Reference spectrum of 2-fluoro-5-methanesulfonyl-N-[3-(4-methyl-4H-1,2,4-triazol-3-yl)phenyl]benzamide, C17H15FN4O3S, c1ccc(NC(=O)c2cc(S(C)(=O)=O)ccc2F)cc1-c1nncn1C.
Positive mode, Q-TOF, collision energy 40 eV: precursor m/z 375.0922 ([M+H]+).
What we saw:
      mass  Abundance Annotation
--------------------------------
   123.024        100    C7H4FO+
   158.071          6    C9H8N3+
   173.082          8    C9H9N4+
   199.061          6  C10H7N4O+
   267.105         22 C15H12FN4+
   295.099         35 C16H12FN4O+
   296.107         44
   375.092         80 C17H16FN4O3S+
